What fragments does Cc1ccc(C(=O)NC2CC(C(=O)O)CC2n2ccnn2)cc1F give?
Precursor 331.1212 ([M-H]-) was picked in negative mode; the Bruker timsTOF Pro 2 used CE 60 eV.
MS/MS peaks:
strong (>30%): 114.034 134.041 109.045 89.038 68.024
medium (5-30%): 189.084 176.052 149.072
